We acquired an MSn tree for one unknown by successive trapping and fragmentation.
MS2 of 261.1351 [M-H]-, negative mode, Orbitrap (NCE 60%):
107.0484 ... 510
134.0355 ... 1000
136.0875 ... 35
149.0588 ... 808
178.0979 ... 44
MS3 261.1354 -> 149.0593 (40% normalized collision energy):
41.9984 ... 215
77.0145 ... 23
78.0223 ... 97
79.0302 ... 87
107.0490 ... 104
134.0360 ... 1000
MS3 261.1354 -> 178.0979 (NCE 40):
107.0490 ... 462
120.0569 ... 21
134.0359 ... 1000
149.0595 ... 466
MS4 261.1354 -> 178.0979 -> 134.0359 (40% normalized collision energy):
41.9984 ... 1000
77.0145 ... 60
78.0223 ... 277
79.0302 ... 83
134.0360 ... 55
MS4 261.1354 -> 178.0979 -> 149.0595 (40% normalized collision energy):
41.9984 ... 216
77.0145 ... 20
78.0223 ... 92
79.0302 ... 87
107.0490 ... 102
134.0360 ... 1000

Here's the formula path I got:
C13H17N4O2- -(C6H10NO)-> C7H7N3O-
C13H17N4O2- -(C4H5NO)-> C9H12N3O- -(C3H8)-> C6H4N3O-
C13H17N4O2- -(C4H5NO)-> C9H12N3O- -(C2H5)-> C7H7N3O-
Identify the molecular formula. C13H18N4O2
Output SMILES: CCN(C(C)=O)c1ccc(NC(=O)NC2CC2)cn1
